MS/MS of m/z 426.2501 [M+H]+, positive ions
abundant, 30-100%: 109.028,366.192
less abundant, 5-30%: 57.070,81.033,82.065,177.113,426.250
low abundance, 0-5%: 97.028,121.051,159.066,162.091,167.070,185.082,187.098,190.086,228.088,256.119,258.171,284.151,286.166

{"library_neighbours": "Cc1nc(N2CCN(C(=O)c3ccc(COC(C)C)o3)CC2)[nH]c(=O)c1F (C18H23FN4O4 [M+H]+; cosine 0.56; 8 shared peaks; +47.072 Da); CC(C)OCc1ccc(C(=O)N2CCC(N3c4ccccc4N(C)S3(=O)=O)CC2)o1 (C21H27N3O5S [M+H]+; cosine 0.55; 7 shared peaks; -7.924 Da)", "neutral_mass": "425.2427", "candidate_formulas": "C23H31N5O3 (+0.3 ppm), C15H32F5N5O3 (+0.7 ppm), C20H40FNO3S2 (-1.3 ppm), C21H36N3O4P (-3.6 ppm), C19H39NO7S (-4.5 ppm); 27 CHNOPSFCl formulas within 5 ppm", "formula": "C23H31N5O3", "fragments": "366.192 C20H24N5O2+, 284.151 C15H18N5O+, 177.113 C9H13N4+, 162.091 C10H12NO+, 109.028 C6H5O2+, 82.065 C5H8N+, 81.033 C5H5O+, 57.070 C4H9+", "groups": "amide, piperidine, furan", "smiles": "CC(C)OCc1ccc(C(=O)N2CCC(c3nnc4ccc(C(C)(C)C)nn34)CC2)o1", "instrument": "Orbitrap ID-X", "collision_energy": "stepped or merged NCE 15/20/60"}
